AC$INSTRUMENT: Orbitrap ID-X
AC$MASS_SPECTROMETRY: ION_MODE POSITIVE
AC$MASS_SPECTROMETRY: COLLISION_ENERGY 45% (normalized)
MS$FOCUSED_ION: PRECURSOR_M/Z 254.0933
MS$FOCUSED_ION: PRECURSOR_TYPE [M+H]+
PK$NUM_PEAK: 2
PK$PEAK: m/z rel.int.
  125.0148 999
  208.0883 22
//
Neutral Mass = 253.0870
Formula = C13H16ClNO2
Groups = carboxylic acid; tertiary amine; benzene ring; piperidine; aryl chloride
Smiles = c1ccc(Cl)c(CN2CCCC(C(=O)O)C2)c1
